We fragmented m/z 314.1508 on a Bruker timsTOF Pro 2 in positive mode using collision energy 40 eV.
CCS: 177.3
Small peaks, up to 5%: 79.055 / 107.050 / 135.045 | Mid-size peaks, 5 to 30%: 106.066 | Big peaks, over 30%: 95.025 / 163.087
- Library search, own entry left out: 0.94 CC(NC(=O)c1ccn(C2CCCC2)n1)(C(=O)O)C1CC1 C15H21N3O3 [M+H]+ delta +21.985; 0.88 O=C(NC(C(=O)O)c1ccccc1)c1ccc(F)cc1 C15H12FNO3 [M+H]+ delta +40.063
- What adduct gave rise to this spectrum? [M+H]+
- Which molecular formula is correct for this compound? C17H19N3O3
- Fragment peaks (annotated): 163.087 C9H11N2O+, 106.066 C7H8N+, 95.025 C4H3N2O+
- Enter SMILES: O=C(NC(C(=O)O)c1ccccc1)c1ccn(C2CCCC2)n1
